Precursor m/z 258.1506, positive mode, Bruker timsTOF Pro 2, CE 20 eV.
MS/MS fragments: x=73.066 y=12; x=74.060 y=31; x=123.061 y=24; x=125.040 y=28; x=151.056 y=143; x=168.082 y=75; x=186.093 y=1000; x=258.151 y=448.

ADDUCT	[M+H]+
CANDIDATE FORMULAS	C10H21F2NO4 (-2.1 ppm), C13H20FNO3 (+2.3 ppm), C13H23NO2S (-6.3 ppm), C6H17F2N7O2 (+8.3 ppm); 11 CHNOPSFCl formulas within 10 ppm
FORMULA	C13H20FNO3
SMILES	CC(C)(CO)NCC(O)COc1ccc(F)cc1
